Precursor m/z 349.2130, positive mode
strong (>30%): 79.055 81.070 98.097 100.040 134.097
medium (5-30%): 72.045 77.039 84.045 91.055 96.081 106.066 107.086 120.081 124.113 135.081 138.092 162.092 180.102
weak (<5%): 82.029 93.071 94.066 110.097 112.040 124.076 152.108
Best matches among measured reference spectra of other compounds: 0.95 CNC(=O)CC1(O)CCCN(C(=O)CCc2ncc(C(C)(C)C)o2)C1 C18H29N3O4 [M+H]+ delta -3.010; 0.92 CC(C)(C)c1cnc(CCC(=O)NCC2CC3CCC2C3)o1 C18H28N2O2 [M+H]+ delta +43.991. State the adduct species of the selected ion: [M+H]+. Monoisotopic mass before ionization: 348.2049. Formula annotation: C19H28N2O4. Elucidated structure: CC(C)(C)c1cnc(CCC(=O)N2C(C(=O)O)CC3CCCCC32)o1. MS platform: Bruker timsTOF Pro 2. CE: 60 eV. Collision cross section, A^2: 189.3.
